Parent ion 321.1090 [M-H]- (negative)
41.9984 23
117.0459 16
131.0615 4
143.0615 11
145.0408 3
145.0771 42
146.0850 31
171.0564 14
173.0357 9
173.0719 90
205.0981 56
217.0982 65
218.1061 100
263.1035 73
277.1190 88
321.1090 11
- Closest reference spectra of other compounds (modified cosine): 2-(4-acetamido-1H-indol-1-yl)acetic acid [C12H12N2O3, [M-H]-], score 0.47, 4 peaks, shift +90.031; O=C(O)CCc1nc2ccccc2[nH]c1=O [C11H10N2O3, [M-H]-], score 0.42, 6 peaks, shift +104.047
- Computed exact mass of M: 322.1165
- Which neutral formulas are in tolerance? C15H18N2O6 (-0.7 ppm), C14H24FO3PS (-1.6 ppm), C8H15F5N6O2 (-4.3 ppm); 29 CHNOPSFCl formulas within 5 ppm
- Which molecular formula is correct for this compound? C15H18N2O6
- What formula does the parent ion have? C15H17N2O6-
- So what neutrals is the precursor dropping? CO2 (carbon dioxide) to 277.1190
- Top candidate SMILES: C(=O)(O)COCC(=O)Nc1ccc2c(c1)CCCN2C(=O)OC
- Instrument: Orbitrap ID-X, MSn scans merged into one pseudo-MS2
- Which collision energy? merged NCE 20/40/45/60
